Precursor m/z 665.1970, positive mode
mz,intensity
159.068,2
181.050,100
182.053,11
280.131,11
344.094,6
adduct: [2M+Na]+
neutral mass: 321.1035
formula: C16H19NO4S
fragments: 344.094 C16H19NNaO4S+
name: N-(8-hydroxynaphthalen-1-yl)-1-(oxan-2-yl)methanesulfonamide
smiles: O=S(=O)(CC1CCCCO1)Nc1cccc2cccc(O)c12
instrument: Bruker timsTOF Pro 2
collision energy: 60 eV
ccs: 252.9
